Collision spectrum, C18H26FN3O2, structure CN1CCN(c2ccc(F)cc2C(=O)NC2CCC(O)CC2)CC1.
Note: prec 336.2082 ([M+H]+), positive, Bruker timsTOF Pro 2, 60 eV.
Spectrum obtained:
203.0979  49 C12H12FN2+,
178.0665  78 C10H9FNO+,
164.0514  72 C9H7FNO+,
150.0718  53 C9H9FN+,
148.0566  58 C9H7FN+,
135.0483  100 C8H6FN+,
109.0455  53 C7H6F+,
86.0603  48 C4H8NO+
CCS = 185.1
